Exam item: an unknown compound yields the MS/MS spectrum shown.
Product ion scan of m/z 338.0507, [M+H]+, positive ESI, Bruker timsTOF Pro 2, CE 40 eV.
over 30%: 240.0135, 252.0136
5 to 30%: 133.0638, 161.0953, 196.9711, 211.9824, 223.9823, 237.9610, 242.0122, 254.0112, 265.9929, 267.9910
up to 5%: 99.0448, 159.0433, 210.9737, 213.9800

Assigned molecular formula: C14H16BrN3O2. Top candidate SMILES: CCn1c(NC(=O)C2CCOC2)nc2ccc(Br)cc21.
